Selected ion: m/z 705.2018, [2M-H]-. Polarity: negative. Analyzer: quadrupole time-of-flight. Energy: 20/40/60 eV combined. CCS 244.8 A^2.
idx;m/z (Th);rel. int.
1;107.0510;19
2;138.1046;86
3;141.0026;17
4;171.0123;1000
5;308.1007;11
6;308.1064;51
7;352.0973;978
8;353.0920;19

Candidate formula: C15H19N3O5S. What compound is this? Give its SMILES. CCCCc1cc(NS(=O)(=O)c2ccc(OC)c(C(=O)O)c2)[nH]n1.
